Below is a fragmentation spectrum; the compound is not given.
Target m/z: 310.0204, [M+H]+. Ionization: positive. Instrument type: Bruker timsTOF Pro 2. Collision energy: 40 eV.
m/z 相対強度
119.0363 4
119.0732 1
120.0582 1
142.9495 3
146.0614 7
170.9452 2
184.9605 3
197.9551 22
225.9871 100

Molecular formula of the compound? C12H12BrN3O2. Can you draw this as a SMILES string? Cc1nnc(CN2CCOc3ccc(Br)cc32)o1.
